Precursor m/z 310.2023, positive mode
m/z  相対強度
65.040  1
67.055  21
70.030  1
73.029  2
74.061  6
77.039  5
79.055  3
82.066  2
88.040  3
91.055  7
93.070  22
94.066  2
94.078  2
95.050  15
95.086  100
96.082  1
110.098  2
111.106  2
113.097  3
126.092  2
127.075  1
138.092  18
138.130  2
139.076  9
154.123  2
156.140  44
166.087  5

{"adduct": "[M+H]+", "formula": "C17H27NO4", "precursor_ion": "C17H28NO4+", "fragments": "156.140 C9H18NO+; 138.092 C8H12NO+; 95.086 C7H11+; 93.070 C7H9+; 67.055 C5H7+", "smiles": "COC(=O)C1CCC(C(=O)N2CCOC3(CCCCC3)C2)C1", "instrument": "Bruker timsTOF Pro 2", "collision_energy": "60 eV", "ccs": "173.3"}
